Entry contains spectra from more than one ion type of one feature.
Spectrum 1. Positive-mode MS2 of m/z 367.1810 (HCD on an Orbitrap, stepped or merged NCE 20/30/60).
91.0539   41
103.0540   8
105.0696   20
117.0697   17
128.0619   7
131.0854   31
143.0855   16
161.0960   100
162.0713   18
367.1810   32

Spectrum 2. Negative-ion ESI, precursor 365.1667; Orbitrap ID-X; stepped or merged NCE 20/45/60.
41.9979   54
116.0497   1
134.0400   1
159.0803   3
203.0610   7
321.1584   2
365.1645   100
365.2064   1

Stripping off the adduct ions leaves 366.1737 from 367.1810 as [M+H]+; 366.1740 from 365.1667 as [M-H]-.
1. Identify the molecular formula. C22H23FN2O2
2. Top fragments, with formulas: from the [M-H]- precursor, 41.9979 CNO-
3. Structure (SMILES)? O=C(NCCc1c[nH]c2ccc(F)cc12)C1(c2ccccc2)CCOCC1
